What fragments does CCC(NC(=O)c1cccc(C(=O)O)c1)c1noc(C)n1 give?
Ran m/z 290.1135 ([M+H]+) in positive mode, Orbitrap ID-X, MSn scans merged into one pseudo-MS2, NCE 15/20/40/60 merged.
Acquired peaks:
65.0385 [71] 75.0229 [7][C6H3+] 121.0282 [31][C7H5O2+] 125.0709 [6][C6H9N2O+] 139.0388 [10] 149.0233 [100][C8H5O3+] 206.0815 [23][C11H12NO3+] 290.1140 [12][C14H16N3O4+]
